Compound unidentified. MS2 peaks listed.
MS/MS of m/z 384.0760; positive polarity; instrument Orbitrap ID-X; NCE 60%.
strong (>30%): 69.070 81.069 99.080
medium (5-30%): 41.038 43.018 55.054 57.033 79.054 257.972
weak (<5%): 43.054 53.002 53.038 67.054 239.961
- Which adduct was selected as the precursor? [M+H]+
- What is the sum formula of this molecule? C18H19Cl2NO4
- Compound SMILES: CCOC(=O)c1cn(CC2CCOCC2)c2cc(Cl)cc(Cl)c2c1=O
